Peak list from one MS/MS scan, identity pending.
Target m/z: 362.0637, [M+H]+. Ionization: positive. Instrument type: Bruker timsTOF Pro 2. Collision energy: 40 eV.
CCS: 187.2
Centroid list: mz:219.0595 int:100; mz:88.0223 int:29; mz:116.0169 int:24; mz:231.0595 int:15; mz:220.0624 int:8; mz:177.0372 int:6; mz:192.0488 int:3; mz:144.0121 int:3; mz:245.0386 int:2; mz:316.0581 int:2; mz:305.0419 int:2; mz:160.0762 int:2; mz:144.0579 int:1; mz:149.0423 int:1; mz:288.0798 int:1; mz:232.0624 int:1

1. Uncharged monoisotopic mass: 361.0555
2. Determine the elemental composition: C16H15N3O3S2
3. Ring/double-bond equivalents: 11
4. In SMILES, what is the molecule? n1c(-c2ccc3c(c2)CCO3)csc1NC(=O)CN1CSCC1=O
5. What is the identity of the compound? N-[4-(2,3-dihydro-1-benzofuran-5-yl)-1,3-thiazol-2-yl]-2-(4-oxo-1,3-thiazolidin-3-yl)acetamide
